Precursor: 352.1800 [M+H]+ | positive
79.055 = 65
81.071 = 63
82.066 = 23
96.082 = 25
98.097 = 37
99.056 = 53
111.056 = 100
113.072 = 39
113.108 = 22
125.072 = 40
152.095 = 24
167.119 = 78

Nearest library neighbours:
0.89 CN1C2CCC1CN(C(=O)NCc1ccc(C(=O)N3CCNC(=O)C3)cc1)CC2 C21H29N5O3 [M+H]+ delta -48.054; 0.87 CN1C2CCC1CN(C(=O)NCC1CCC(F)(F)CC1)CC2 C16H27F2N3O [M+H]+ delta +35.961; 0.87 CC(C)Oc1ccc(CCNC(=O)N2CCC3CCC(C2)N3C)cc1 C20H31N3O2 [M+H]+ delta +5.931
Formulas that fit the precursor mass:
C14H19F2N9 (-1.2 ppm), C18H26ClN3O2 (+3.9 ppm), C8H21F4N9O2 (-7.7 ppm), C19H21N5O2 (+9.1 ppm); 41 CHNOPSFCl formulas within 10 ppm
Empirical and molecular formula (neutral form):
C18H26ClN3O2
Structure, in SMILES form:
C(CNC(=O)N1CCC2CCC(C1)N2C)(OC)c1ccc(Cl)cc1
Identify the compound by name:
N-[2-(4-chlorophenyl)-2-methoxyethyl]-9-methyl-3,9-diazabicyclo[4.2.1]nonane-3-carboxamide
Instrument:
Bruker timsTOF Pro 2
Collision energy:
60 eV
